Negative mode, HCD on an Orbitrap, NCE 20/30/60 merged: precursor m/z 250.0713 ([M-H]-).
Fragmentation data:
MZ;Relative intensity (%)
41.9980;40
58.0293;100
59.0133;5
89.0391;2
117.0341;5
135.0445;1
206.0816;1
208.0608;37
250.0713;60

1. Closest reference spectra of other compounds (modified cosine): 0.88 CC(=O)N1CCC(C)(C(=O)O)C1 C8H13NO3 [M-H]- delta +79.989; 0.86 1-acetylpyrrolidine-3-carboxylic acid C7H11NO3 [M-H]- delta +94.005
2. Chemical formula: C12H13NO5
3. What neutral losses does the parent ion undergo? C2H2O (ketene) to 208.0608
4. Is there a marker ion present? 59.0133 = acetate or sugar cross-ring ion, 41.9980 = cyanate
5. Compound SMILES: CC(=O)NC(CC(=O)O)c1ccc2c(c1)OCO2
